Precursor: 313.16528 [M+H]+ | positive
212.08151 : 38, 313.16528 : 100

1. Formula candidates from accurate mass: C17H20N4O2 (-2.0 ppm), C8H22FN8O2P (-2.3 ppm), C14H26F2O3S (+3.0 ppm), C10H25FN6S2 (+4.4 ppm); 16 CHNOPSFCl formulas within 5 ppm
2. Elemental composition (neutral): C17H20N4O2
3. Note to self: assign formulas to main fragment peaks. 212.08151 C12H10N3O+
4. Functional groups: amide; benzene ring; indole
5. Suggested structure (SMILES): CCN(CC)C(=O)Cn1ccc2ccc(-c3nnc(C)o3)cc21
6. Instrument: Orbitrap ID-X
7. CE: NCE 20
